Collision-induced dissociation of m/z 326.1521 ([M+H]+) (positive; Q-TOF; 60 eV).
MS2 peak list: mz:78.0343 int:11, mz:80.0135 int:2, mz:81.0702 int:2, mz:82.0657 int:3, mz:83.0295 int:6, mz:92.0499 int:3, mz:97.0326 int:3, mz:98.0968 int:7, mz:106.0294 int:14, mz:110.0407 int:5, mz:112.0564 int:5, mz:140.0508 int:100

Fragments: 140.0508 C7H7FNO+; 112.0564 C6H7FN+; 110.0407 C6H5FN+; 98.0968 C6H12N+; 78.0343 C5H4N+
Formula: C15H20FN3O4
Smiles: COc1ccnc(CNC(=O)N2CCC(C)(C(=O)O)CC2)c1F
